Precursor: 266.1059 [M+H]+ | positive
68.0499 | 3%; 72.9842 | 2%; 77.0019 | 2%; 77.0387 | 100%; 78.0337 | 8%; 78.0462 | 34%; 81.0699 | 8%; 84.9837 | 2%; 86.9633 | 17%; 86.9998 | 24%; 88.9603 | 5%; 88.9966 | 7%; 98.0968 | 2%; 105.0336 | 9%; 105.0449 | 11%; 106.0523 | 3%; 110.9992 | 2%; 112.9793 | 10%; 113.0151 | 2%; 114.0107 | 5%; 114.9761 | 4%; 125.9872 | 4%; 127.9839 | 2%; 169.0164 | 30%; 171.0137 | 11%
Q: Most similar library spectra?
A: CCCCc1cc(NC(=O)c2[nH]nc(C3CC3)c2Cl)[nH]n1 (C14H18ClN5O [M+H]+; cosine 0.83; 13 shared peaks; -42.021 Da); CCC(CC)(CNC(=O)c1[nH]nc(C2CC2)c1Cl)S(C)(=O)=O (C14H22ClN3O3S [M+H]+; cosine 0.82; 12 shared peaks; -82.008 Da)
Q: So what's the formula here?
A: C13H16ClN3O
Q: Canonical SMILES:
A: O=C(c1[nH]nc(C2CC2)c1Cl)N1CC2CCC1C2
Q: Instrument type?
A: Bruker timsTOF Pro 2
Q: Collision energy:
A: 60 eV
Q: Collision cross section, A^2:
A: 157.9
